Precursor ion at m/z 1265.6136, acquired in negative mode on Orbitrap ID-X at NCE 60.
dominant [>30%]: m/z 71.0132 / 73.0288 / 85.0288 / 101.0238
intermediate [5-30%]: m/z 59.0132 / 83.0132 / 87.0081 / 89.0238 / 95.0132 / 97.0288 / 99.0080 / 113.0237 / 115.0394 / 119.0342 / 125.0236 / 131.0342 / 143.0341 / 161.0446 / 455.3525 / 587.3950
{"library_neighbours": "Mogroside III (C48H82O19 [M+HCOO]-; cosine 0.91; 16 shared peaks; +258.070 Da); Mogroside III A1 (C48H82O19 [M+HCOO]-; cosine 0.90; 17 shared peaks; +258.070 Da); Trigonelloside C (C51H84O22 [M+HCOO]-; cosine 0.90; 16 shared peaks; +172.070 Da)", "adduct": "[M+HCOO]-", "formula": "C59H96O26", "rdbe": "12", "class": "Lipids and lipid-like molecules / Prenol lipids", "np_class": "Terpenoids; Triterpenoids; Oleanane triterpenoids", "smiles": "CC1OC(OC2C(CO)OC(OCC3OC(OC(=O)C45CCC(C)(C)CC4C4=CCC6C7(C)CCC(OC8OCC(O)C(O)C8OC8OC(CO)C(O)C(O)C8O)C(C)(C)C7CCC6(C)C4(C)CC5)C(O)C(O)C3O)C(O)C2O)C(O)C(O)C1O", "name": "Ciwujianoside A1", "reported_from": "Eleutherococcus senticosus, Anemone flaccida, among others"}
